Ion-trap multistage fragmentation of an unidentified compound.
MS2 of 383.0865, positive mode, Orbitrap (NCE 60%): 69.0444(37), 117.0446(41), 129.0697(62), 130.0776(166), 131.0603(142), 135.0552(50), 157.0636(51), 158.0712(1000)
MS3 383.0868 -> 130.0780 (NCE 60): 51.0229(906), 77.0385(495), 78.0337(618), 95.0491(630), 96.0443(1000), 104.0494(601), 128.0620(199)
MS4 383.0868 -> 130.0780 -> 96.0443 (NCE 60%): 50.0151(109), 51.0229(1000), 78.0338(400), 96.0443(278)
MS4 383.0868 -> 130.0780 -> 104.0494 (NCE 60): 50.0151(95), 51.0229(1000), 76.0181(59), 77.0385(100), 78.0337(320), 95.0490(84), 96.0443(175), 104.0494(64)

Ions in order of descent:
C19H20BrN4+ -(C9H10BrN4)-> C10H10+
ADDUCT: [M+H]+
FORMULA: C19H19BrN4
SMILES: n1cc[nH]c1C(NCC1(c2cccc(Br)c2)CC1)c1cccnc1
